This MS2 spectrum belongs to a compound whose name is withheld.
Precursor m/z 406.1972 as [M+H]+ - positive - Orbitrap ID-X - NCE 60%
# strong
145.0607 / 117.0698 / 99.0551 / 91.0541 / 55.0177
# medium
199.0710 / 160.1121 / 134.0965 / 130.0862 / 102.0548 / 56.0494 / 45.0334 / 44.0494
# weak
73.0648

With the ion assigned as [M+H]+, the free molecule has mass 406.1972 - 1.0073 = 405.1899.
Accurate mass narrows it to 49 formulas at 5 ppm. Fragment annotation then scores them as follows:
C20H27N3O6 -0.2 ppm, 100%
C13H27N9O4S -1.8 ppm, 100%
C15H28ClN7O4 +2.0 ppm, 100%
C14H28N7O5P +2.4 ppm, 100%
Candidate C20H27N3O6 preferred (-0.2 ppm, RDBE 9); candidates such as C13H27N9O4S achieve the same coverage only with more heteroatom kinds.
Diagnostic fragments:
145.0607 C5H9N2O3+, loss of C15H19NO3
117.0698 C9H9+, loss of C11H19N3O6
99.0551 C4H7N2O+, loss of C16H21NO5
91.0541 C7H7+, loss of C13H21N3O6; benzyl/tropylium
55.0177 C3H3O+, loss of C17H25N3O5
Fragment-to-structure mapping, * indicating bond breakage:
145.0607 *N1C(=O)N(C)CC1C(=O)O
117.0698 *C(*)CCc1ccccc1
99.0551 *C1CN(C)C(=O)N1*
91.0541 *Cc1ccccc1
What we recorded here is imidapril, with formula C20H27N3O6 and SMILES CCOC(=O)C(CCc1ccccc1)NC(C)C(=O)N1C(=O)N(C)CC1C(=O)O.
Classification: Carboxylic acids and derivatives / Amino acids, peptides, and analogues
